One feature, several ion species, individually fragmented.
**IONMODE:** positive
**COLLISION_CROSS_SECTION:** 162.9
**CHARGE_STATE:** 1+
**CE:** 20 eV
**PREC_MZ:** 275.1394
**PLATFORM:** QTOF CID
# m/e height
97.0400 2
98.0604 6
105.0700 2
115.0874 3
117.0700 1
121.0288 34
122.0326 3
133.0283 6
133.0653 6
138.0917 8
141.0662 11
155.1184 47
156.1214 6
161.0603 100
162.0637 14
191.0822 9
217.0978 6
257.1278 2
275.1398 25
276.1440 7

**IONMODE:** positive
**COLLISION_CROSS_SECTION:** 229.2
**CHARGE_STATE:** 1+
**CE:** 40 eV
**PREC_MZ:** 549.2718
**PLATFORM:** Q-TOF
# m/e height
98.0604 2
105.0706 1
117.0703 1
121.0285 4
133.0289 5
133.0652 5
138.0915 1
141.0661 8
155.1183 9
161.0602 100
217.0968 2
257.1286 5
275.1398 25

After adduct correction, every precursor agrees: 274.1321 from 275.1394 as [M+H]+; 274.1323 from 549.2718 as [2M+H]+.
1. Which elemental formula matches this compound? C15H18N2O3
2. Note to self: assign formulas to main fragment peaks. from the [M+H]+ precursor, 191.0822 C10H11N2O2+, 161.0603 C10H9O2+, 141.0662 C6H9N2O2+, 138.0917 C8H12NO+, 121.0288 C7H5O2+
3. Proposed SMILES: C=CCOc1ccccc1C(=O)NCC1CCC(=O)N1
